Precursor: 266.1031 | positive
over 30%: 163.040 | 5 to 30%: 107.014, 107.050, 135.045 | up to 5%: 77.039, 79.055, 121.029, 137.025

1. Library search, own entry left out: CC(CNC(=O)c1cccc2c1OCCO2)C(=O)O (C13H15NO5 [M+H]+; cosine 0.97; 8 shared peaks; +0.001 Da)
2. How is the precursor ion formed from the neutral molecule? [M+H]+
3. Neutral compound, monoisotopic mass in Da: 265.0950
4. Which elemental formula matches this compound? C13H15NO5
5. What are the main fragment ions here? 163.040 C9H7O3+; 135.045 C8H7O2+; 121.029 C7H5O2+; 107.050 C7H7O+; 107.014 C6H3O2+
6. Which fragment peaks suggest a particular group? 77.039 = phenyl
7. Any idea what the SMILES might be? O=C(O)CCCNC(=O)c1cccc2c1OCCO2
8. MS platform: Bruker timsTOF Pro 2
9. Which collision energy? 40 eV
10. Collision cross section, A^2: 155.5
